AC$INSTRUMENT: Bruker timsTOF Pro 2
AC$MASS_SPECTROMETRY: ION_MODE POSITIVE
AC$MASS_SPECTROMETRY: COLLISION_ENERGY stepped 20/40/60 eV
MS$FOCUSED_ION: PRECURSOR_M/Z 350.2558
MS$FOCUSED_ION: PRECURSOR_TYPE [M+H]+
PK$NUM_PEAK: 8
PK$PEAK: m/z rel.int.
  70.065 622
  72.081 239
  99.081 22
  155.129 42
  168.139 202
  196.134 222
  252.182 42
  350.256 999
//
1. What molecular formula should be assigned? C18H31N5O2
2. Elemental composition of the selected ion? C18H32N5O2+
3. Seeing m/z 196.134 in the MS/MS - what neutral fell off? C7H14N4
4. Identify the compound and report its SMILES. CN(C)CCn1ccc(NC(=O)C2CCCN2C(=O)CC(C)(C)C)n1
